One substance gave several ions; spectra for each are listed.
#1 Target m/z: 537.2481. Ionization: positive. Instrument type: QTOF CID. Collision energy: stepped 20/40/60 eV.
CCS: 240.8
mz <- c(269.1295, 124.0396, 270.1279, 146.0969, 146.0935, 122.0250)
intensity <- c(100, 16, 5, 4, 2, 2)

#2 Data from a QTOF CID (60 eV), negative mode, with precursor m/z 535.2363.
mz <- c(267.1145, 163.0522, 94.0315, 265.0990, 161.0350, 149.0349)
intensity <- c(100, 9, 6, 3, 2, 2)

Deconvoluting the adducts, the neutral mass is 268.1204 from 537.2481 as [2M+H]+; 268.1218 from 535.2363 as [2M-H]-.
1. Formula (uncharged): C16H16N2O2
2. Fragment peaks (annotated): from the [2M+H]+ precursor, 269.1295 C16H17N2O2+; 146.0969 C10H12N+; 124.0396 C6H6NO2+
3. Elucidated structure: O=C(c1cncc(O)c1)N1CCC(c2ccccc2)C1
